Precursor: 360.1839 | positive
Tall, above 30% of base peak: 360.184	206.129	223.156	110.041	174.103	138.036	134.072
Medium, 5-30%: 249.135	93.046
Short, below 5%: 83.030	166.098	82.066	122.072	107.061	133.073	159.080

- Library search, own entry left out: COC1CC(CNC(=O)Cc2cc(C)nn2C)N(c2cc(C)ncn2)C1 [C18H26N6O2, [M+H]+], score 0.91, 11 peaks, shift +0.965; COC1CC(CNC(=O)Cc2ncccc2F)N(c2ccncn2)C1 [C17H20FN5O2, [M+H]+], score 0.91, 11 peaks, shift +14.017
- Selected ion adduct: [M+H]+
- Formula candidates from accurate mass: C13H25F4N5S (-0.2 ppm), C12H28Cl2FN7 (-0.3 ppm), C18H22FN5O2 (+2.4 ppm), C15H26FN5O2S (-7.0 ppm); 51 CHNOPSFCl formulas within 10 ppm
- Neutral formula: C18H22FN5O2
- Fragmentation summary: 174.103 C10H12N3+; 138.036 C7H5FNO+; 110.041 C6H5FN+
- What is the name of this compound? 2-(3-fluoropyridin-2-yl)-N-{[(2S,4S)-4-methoxy-1-(6-methylpyrimidin-4-yl)pyrrolidin-2-yl]methyl}acetamide
- SMILES: COC1CC(CNC(=O)Cc2ncccc2F)N(c2cc(C)ncn2)C1
- MS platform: Bruker timsTOF Pro 2
- CE: 20/40/60 eV combined
- CCS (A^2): 185.1
